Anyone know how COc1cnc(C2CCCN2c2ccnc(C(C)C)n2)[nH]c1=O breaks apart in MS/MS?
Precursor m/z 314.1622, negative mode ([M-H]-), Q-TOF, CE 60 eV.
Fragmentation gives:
95.025	2
108.033	23
121.041	25
122.048	12
124.028	2
133.041	11
135.093	66
136.089	100
137.036	5
162.104	67
187.100	2
CCS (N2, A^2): 182.5
